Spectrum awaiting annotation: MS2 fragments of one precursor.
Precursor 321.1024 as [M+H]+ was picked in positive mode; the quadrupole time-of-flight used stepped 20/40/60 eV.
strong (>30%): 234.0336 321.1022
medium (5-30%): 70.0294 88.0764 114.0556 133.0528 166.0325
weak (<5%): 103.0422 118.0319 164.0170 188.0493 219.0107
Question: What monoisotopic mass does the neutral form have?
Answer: 320.0943
Question: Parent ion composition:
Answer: C14H17N4O3S+
Question: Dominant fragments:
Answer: 234.0336 C10H8N3O2S+; 114.0556 C5H8NO2+; 88.0764 C4H10NO+; 70.0294 C3H4NO+
Question: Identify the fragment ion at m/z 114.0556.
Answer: C5H8NO2+
Question: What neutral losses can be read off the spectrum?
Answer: C4H9NO (morpholine) to 234.0336
Question: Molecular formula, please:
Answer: C14H16N4O3S
Question: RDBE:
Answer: 9
Question: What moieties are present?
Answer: methoxy, urea, benzene ring, morpholine
Question: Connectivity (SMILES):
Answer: COc1cccc(-c2nsc(NC(=O)N3CCOCC3)n2)c1
